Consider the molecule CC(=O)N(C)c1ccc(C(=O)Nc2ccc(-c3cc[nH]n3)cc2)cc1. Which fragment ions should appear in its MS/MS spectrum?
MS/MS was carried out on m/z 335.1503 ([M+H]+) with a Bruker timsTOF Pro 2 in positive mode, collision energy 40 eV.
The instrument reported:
**Tall, > 30 %** 134.0608
**Medium, 5–30 %** 106.0660, 108.0816, 121.0290, 158.0720
**Short, ≤ 5 %** 79.0543, 93.0578, 131.0610, 150.0919, 160.0879, 176.0711, 280.1088, 293.1403
CCS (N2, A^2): 175.5
